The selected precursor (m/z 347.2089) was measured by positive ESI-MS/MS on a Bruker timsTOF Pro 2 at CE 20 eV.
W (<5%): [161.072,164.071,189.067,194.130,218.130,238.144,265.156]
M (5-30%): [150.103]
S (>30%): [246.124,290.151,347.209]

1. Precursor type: [M+H]+
2. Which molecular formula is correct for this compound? C18H26N4O3
3. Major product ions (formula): 290.151 C15H20N3O3+, 265.156 C14H21N2O3+, 246.124 C13H16N3O2+, 218.130 C12H16N3O+, 189.067 C10H9N2O2+, 150.103 C8H12N3+
4. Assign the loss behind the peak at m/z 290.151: C3H7N
5. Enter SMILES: C1CC(=O)N(C2CC2)C(c2nccn2C)C1C(=O)N1CCCCCO1
6. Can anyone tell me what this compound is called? (5S,6S)-1-cyclopropyl-6-(1-methyl-1H-imidazol-2-yl)-5-(1,2-oxazepane-2-carbonyl)piperidin-2-one
